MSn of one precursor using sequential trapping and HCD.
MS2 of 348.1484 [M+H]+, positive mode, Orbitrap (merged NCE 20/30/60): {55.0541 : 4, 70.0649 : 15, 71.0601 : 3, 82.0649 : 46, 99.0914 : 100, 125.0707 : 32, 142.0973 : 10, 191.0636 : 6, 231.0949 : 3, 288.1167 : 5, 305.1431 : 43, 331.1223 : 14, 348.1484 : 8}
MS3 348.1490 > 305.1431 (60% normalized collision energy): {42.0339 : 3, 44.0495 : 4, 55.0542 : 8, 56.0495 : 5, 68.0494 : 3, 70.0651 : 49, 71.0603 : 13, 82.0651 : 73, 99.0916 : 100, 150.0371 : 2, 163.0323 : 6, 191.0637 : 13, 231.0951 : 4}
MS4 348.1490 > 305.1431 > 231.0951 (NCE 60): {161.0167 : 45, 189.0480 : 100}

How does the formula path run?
C16H22N5O2S+ -(CHNO)-> C15H21N4OS+ -(C2H6N2O)-> C13H15N2S+
Formula: C16H21N5O2S
Smiles: N#Cc1c(NC(=O)CN2CCC(NC(N)=O)C2)sc2c1CCCC2
